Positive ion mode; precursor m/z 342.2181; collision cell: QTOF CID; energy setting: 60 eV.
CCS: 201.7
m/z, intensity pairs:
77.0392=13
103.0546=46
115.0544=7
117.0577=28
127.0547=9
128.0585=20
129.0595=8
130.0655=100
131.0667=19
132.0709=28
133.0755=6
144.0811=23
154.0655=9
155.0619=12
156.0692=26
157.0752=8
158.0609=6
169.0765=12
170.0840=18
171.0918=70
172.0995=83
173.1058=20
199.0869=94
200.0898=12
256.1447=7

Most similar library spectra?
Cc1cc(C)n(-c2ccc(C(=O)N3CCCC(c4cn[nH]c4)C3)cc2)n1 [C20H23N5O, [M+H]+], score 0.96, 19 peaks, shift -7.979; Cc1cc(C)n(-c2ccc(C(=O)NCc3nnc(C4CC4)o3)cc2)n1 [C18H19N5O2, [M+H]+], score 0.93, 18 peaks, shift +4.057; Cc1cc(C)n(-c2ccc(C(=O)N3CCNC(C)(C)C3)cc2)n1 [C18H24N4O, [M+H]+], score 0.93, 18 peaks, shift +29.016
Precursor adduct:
[M+H]+
Give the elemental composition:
C20H27N3O2
Composition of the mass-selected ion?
C20H28N3O2+
m/z 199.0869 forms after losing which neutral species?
C8H17NO
Moieties:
amide; benzene ring; pyrazole
Structure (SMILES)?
C1(C)CC(CNC(=O)c2ccc(-n3nc(C)cc3C)cc2)CC(C)O1
